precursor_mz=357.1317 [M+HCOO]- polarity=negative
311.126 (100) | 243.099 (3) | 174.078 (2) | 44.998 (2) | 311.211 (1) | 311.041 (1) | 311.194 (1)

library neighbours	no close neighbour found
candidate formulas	C15H16N6O2 (+0.1 ppm), C12H25O7P (-0.9 ppm), C12H25FN2O2S2 (-2.1 ppm), C20H18F2O (+3.0 ppm), C12H17FN6O3 (-3.6 ppm); 22 CHNOPSFCl formulas within 5 ppm
formula	C15H16N6O2
fragments	311.126 C15H15N6O2-
smiles	Cc1nccn1-c1cc(NCCNC(=O)c2ccco2)ncn1
instrument	Orbitrap ID-X
collision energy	20% (normalized)
